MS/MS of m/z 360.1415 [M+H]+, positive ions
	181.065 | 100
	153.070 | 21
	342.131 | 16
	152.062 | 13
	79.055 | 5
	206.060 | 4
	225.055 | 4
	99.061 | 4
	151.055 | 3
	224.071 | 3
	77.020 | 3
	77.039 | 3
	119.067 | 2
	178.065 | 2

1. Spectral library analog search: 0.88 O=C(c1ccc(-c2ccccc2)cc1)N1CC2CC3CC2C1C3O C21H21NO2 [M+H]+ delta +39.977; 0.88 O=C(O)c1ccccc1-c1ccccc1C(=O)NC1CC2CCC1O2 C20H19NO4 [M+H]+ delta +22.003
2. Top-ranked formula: C20H19F2NO3
3. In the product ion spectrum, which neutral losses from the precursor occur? H2O (water) to 342.131
4. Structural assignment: CC1(C)C(CNC(=O)c2ccccc2-c2ccccc2C(=O)O)C1(F)F
5. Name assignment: 2'-{[(2,2-difluoro-3,3-dimethylcyclopropyl)methyl]carbamoyl}-[1,1'-biphenyl]-2-carboxylic acid
6. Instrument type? Bruker timsTOF Pro 2
7. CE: stepped 20/40/60 eV
8. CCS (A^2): 182.1
